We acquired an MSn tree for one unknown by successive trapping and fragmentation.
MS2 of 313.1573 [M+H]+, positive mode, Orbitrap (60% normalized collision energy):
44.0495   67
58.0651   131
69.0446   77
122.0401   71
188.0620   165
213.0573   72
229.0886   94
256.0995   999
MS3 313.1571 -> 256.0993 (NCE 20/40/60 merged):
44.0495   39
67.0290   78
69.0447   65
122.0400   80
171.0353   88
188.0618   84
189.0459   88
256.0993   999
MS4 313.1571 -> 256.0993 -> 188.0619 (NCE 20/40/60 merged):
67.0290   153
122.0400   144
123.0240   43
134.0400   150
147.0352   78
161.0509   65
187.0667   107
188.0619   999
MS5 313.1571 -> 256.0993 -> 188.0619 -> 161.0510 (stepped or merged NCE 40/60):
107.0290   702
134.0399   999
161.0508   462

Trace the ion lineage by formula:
C16H18FN6+ -(C3H7N)-> C13H11FN5+ -(C3H4N2)-> C10H7FN3+ -(CHN)-> C9H6FN2+
Question: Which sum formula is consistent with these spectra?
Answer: C16H17FN6
Question: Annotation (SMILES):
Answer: CN1CCN(c2nc(N)c(C#N)c(-c3ccc(F)cc3)n2)CC1
